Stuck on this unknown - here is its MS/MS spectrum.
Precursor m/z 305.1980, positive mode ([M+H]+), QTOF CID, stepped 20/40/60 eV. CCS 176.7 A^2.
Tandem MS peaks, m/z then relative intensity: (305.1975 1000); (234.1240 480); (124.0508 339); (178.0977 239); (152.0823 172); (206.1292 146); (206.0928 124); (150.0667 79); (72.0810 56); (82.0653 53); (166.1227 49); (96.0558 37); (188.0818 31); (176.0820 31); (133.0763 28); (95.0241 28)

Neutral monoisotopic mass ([M+H]+): 305.1980 - 1.0073 = 304.1907 Da
12 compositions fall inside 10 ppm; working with C16H24N4O2 (+2.6 ppm; RDBE 7).
What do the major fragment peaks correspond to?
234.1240 C12H16N3O2+, loss of pyrrolidine (C4H9N)
206.1292 C11H16N3O+, loss of C5H9NO
178.0977 C9H12N3O+, loss of C7H13NO
152.0823 C7H10N3O+, loss of C9H15NO
124.0508 C5H6N3O+, loss of C11H19NO
Fragment-to-structure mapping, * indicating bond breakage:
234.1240 *C(=O)C1CCN(c2cncc(OCC)n2)CC1
206.1292 *C1CCN(c2cncc(OCC)n2)CC1
ID: CCOc1cncc(N2CCC(C(=O)N3CCCC3)CC2)n1  FORMULA: C16H24N4O2
